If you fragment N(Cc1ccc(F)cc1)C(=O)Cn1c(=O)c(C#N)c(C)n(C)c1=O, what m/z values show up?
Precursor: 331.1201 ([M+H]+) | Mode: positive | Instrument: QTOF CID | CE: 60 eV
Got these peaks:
109.0453 (100, C7H6F+), 89.0393 (2), 83.0299 (18), 80.0139 (6)
